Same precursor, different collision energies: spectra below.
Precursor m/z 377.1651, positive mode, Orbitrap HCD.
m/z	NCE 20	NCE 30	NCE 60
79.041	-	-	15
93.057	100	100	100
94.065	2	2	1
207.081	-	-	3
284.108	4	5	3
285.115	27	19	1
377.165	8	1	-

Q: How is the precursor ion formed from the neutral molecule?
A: [M+H]+
Q: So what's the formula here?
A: C26H20N2O
Q: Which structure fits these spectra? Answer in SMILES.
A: c1cccc2c1C(=O)c1ccccc1C2(Cc1ccncc1)Cc1ccncc1
